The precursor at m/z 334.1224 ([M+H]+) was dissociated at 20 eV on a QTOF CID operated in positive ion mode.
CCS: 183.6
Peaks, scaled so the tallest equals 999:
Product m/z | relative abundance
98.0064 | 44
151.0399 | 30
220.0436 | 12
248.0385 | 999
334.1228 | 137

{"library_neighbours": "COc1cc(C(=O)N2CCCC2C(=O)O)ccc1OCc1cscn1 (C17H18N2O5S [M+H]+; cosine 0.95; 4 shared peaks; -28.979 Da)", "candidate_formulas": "C24H15NO (-0.7 ppm), C12H22ClF2NO5 (-1.0 ppm), C16H19N3O3S (+1.2 ppm), C9H20FN3O9 (-9.7 ppm); 66 CHNOPSFCl formulas within 10 ppm", "formula": "C16H19N3O3S", "name": "(3R)-1-{3-methoxy-4-[(1,3-thiazol-4-yl)methoxy]benzoyl}pyrrolidin-3-amine", "smiles": "COc1cc(C(=O)N2CCC(N)C2)ccc1OCc1cscn1"}
